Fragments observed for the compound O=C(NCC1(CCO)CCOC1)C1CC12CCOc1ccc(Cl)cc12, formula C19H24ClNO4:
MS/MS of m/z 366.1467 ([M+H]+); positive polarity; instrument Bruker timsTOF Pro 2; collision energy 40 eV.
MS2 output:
strong (>30%): 158.0735 165.0110 [C9H6ClO+] 185.0608 [C12H9O2+] 193.0426 [C11H10ClO+] 221.0371 [C12H10ClO2+]
medium (5-30%): 157.0655 [C11H9O+] 168.0580 186.0682
CCS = 187.3
